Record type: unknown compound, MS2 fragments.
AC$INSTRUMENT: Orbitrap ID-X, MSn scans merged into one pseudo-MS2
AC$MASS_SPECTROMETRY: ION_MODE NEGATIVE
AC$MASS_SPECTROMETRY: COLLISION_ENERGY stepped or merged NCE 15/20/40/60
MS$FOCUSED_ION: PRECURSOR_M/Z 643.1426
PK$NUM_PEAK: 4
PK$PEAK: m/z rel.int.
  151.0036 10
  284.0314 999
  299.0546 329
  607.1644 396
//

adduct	[M+Cl]-
neutral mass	608.1741
fragments	607.1644 C28H31O15-
neutral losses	ClH (hydrogen chloride) to 607.1644
formula	C28H32O15
rdbe	13
np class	Shikimates and Phenylpropanoids; Flavonoids; Flavones
groups	phenol; alcohol; methoxy; glycoside; benzene ring
smiles	COc1ccc(-c2cc(=O)c3c(O)cc(OC4OC(COC5OC(C)C(O)C(O)C5O)C(O)C(O)C4O)cc3o2)cc1O
name	diosmin
reported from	Citrus reticulata, Citrus deliciosa and 19 more
